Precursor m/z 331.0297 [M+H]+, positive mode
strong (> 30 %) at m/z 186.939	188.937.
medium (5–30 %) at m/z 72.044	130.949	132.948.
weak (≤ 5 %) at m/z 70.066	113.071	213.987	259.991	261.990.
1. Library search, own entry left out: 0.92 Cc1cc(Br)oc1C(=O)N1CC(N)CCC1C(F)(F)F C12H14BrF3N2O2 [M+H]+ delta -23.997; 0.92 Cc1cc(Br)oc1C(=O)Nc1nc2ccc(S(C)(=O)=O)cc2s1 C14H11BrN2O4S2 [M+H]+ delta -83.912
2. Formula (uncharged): C12H15BrN2O4
3. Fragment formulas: 186.939 C6H4BrO2+; 130.949 C4H4Br+; 72.044 C3H6NO+
4. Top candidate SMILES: CNC(=O)COC1CN(C(=O)c2oc(Br)cc2C)C1
5. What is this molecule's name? 2-{[1-(5-bromo-3-methylfuran-2-carbonyl)azetidin-3-yl]oxy}-N-methylacetamide
6. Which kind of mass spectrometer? Bruker timsTOF Pro 2
7. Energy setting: 40 eV
8. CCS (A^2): 163.6
